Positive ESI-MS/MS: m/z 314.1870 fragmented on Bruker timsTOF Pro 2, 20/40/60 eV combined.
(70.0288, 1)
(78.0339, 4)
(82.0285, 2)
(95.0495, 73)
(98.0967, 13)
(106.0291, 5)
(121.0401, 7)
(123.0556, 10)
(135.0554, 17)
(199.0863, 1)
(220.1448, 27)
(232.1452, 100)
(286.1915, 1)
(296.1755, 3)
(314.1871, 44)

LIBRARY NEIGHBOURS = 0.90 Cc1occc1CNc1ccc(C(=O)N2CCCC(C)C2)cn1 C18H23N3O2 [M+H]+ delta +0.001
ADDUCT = [M+H]+
NEUTRAL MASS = 313.1790
CANDIDATE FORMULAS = C9H25FN7O2P (+1.9 ppm), C18H23N3O2 (+2.2 ppm), C13H24ClN7 (+5.0 ppm), C13H21F2N7 (-9.3 ppm), C11H28N3O5P (+9.8 ppm); 25 CHNOPSFCl formulas within 10 ppm
FORMULA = C18H23N3O2
GROUPS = amide; pyridine; piperidine; furan
SMILES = Cc1occc1CNc1ccc(C(=O)N2CCC(C)CC2)cn1
